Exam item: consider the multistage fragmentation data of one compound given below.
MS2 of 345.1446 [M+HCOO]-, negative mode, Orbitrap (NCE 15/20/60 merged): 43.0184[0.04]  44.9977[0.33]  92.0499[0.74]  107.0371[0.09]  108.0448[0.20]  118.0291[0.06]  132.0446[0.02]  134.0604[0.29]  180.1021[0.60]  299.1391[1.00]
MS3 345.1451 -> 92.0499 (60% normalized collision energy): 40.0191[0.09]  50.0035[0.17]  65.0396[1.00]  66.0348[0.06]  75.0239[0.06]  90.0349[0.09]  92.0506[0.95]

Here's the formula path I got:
C18H21N2O5- -(C12H15NO5)-> C6H6N-
formula: C17H20N2O3
smiles: CCOCCOc1ccccc1NC(=O)Nc1ccccc1
name: N-[2-(2-ethoxyethoxy)phenyl]-N'-phenylurea
